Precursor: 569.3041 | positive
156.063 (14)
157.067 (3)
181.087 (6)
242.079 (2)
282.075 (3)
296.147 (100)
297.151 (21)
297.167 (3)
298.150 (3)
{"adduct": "[2M+Na]+", "formula": "C13H23NO5", "fragments": "296.147 C13H23NNaO5+; 181.087 C10H13O3+; 156.063 C5H11NNaO3+", "groups": "carboxylic acid; amide; methoxy", "smiles": "COCCN(CC(=O)O)C(=O)CCC1CCC(C)O1", "instrument": "Bruker timsTOF Pro 2", "collision_energy": "40 eV", "ccs": "223.6"}
